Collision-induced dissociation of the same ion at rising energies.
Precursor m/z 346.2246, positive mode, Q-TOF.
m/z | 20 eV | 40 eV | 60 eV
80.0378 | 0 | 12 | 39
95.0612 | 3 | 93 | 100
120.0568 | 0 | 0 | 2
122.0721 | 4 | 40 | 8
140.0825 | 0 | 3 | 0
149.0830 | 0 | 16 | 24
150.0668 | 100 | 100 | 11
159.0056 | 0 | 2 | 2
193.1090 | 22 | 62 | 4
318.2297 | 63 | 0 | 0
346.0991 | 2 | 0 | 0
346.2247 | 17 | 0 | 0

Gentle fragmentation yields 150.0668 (C7H8N3O+) as the main ion, while stronger fragmentation makes 95.0612 (C5H7N2+) the main ion.
Q: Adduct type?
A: [M+H]+
Q: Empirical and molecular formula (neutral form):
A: C18H27N5O2
Q: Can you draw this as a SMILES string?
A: CN(C)c1cnc(C(=O)N2CCNC(=O)C2CC2CCCCC2)cn1
